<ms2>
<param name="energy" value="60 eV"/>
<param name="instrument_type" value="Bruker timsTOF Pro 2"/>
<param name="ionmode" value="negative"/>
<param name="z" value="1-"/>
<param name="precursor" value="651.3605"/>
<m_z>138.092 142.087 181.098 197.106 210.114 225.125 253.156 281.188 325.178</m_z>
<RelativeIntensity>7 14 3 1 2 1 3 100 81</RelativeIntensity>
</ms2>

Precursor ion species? [2M-H]-
Monoisotopic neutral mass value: 326.1842
Neutral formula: C16H26N2O5
Precursor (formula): C32H51N4O10-
Major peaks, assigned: 325.178 C16H25N2O5-; 281.188 C15H25N2O3-; 181.098 C9H13N2O2-; 142.087 C7H12NO2-; 138.092 C8H12NO-
Detected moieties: carboxylic acid, amide, lactam
Can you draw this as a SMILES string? CC(C)C(C(=O)O)N1CCC(NC(=O)C2(C)CCOCC2)C1=O
